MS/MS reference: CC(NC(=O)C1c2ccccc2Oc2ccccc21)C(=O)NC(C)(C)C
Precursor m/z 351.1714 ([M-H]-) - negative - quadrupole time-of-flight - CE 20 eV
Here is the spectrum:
Major (above 30% of base peak)	181.0655
Moderate (5-30%)	169.0999 305.0991 305.1073
CCS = 195.3
